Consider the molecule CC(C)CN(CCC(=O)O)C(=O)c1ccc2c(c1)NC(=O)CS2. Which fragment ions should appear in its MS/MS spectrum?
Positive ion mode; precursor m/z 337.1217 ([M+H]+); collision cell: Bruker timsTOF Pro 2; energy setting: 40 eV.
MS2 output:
**INTENSE, > 30 %** 192.0124 [C9H6NO2S+]
**MODERATE, 5–30 %** 122.0067 [C6H4NS+], 164.0177 [C8H6NOS+]
CCS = 181.5
